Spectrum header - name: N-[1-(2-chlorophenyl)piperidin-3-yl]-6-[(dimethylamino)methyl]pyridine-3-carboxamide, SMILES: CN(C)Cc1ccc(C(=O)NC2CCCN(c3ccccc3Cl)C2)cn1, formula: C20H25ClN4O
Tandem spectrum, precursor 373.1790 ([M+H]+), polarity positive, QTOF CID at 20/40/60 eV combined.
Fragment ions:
(120.045) 4
(130.065) 4
(138.011) 6
(139.019) 5
(140.026) 4
(165.103) 7
(178.042) 8
(180.057) 5
(189.103) 4
(192.058) 18
(193.066) 28
(194.073) 14
(373.180) 100
CCS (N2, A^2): 198.8
